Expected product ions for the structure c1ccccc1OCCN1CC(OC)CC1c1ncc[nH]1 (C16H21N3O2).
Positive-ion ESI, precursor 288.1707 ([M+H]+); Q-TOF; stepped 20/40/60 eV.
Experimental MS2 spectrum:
    77.039, 3 C6H5+
    94.066, 21 C6H8N+
    96.082, 3 C6H10N+
    188.108, 25 C12H14NO+
    220.135, 100 C13H18NO2+
    288.172, 6 C16H22N3O2+
